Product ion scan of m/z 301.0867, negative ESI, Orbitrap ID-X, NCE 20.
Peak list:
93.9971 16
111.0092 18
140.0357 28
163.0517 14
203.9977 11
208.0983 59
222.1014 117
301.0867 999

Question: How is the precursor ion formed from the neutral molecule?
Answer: [M-H]-
Question: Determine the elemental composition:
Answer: C12H18N2O5S
Question: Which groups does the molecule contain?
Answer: amide, sulfonamide, morpholine, furan
Question: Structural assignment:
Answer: CCC1COCCN1C(=O)c1coc(S(=O)(=O)NC)c1
